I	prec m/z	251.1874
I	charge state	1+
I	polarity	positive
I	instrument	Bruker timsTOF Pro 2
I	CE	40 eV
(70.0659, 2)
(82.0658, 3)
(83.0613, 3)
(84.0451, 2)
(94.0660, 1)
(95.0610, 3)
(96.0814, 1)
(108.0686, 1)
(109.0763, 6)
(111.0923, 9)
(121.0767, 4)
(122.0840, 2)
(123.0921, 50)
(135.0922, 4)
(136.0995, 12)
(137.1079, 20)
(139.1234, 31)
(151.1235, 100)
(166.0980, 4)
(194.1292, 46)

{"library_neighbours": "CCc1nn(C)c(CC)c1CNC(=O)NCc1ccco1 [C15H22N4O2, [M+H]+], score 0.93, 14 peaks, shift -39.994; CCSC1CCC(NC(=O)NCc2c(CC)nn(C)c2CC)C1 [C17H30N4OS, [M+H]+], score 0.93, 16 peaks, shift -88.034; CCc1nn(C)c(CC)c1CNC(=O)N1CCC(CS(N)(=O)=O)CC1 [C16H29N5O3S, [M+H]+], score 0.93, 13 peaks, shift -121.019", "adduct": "[M+H]+", "formula": "C13H22N4O", "rdbe": "5", "smiles": "C(C)c1c(CNC(=O)N2CCC2)c(CC)nn1C"}
